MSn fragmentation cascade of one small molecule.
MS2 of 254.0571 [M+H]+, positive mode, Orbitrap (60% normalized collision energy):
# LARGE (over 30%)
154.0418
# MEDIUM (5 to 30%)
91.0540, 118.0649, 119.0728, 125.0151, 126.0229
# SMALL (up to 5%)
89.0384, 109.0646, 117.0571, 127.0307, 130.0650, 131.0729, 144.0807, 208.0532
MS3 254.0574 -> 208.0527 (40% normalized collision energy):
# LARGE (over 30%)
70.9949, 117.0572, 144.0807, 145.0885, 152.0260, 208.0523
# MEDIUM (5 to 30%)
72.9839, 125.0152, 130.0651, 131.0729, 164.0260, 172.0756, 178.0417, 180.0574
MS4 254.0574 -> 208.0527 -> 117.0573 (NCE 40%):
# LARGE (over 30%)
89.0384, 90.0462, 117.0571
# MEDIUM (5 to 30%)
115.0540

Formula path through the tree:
C12H13ClNO3+ -(CH2O2)-> C11H11ClNO+ -(C3H4ClO)-> C8H7N+
{"formula": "C12H12ClNO3", "smiles": "Cc1ccc(Cl)cc1N1CC(C(=O)O)CC1=O"}
